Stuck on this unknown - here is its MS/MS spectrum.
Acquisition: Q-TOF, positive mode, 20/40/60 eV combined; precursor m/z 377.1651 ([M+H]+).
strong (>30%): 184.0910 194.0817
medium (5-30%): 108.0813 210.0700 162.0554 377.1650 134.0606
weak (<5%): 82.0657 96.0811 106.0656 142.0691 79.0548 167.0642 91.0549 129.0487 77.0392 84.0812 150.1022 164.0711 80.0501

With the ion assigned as [M+H]+, the free molecule has mass 377.1651 - 1.0073 = 376.1578.
Of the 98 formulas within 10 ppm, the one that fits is C18H24N4O3S (+2.4 ppm, RDBE 9).
How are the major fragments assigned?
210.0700 C9H12N3OS+, loss of C9H13NO2
194.0817 C10H12NO3+, loss of C8H13N3S
184.0910 C8H14N3S+, loss of C10H11NO3
162.0554 C9H8NO2+, loss of C9H17N3OS
134.0606 C8H8NO+, loss of C10H17N3O2S
108.0813 C7H10N+, loss of C11H15N3O3S
82.0657 C5H8N+, loss of C13H17N3O3S
Annotation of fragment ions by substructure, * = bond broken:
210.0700 *C(=O)Nc1ncc(C2CCNCC2)s1
194.0817 *C(=O)c1[nH]c(CC)c(C(=O)OC)c1C
184.0910 *Nc1ncc(C2CCNCC2)s1
162.0554 *C(=O)c1[nH]c(CC)c(C(*)=O)c1C
Name: methyl 2-ethyl-4-methyl-5-{[5-(piperidin-4-yl)-1,3-thiazol-2-yl]carbamoyl}-1H-pyrrole-3-carboxylate; Formula: C18H24N4O3S; SMILES: CCc1[nH]c(C(=O)Nc2ncc(C3CCNCC3)s2)c(C)c1C(=O)OC
